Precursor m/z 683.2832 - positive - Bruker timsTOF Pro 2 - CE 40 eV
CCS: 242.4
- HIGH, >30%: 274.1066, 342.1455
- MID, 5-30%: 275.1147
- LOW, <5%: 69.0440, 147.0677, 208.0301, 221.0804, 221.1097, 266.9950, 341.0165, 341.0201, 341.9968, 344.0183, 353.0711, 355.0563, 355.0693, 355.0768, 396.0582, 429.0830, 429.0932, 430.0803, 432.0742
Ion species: [2M+H]+. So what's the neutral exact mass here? 341.1376. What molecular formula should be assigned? C18H19N3O4. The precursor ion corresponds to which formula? C36H39N6O8+. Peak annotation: 342.1455 C18H20N3O4+, 274.1066 C15H16NO4+, 69.0440 C3H5N2+. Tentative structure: c1cc2c(CC(=O)NCCCn3ccnc3)cc(=O)oc2cc1OC.
